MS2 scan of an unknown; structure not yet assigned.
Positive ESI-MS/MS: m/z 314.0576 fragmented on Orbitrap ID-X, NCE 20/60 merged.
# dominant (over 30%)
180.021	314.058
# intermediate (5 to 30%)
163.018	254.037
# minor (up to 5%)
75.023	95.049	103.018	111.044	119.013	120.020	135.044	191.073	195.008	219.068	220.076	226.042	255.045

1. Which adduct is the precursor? [M+H]+
2. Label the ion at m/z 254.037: C15H9ClNO+
3. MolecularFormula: C17H12ClNO3
4. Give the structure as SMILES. COC(=O)c1ccc(Oc2ccnc3cc(Cl)ccc23)cc1
5. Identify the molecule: methyl 4-[(7-chloro-4-quinolinyl)oxy]benzoate
